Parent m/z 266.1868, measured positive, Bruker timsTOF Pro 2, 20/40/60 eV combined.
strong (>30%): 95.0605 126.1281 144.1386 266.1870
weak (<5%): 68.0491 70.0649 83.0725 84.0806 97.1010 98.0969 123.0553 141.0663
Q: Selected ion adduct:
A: [M+H]+
Q: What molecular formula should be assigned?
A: C14H23N3O2
Q: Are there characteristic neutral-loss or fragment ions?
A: 70.0649 = pyrrolinium (proline/pyrrolidine immonium)
Q: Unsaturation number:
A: 5
Q: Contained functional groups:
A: amide, alcohol, pyrrolidine, pyrazole
Q: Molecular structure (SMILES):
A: CCCC1(CO)CCN(C(=O)Cc2cc(C)[nH]n2)C1
